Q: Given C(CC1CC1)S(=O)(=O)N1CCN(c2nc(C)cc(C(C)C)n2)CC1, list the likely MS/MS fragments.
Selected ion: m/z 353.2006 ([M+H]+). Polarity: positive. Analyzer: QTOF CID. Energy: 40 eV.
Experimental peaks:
152.119	999
178.135	277
164.119	210
353.200	84
190.135	66
137.095	50
219.161	47
176.119	45
150.103	25
Ion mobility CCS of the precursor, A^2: 185.0
